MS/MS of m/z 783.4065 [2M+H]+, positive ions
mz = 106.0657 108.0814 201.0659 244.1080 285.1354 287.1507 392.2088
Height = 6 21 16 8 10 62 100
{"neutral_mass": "391.2008", "formula": "C22H25N5O2", "fragments": "392.2088 C22H26N5O2+, 287.1507 C15H19N4O2+, 108.0814 C7H10N+", "smiles": "COc1ccccc1-c1cc(C(=O)N2CCN(C(C)c3cccnc3)CC2)[nH]n1", "instrument": "Bruker timsTOF Pro 2", "collision_energy": "stepped 20/40/60 eV", "ccs": "272.6"}
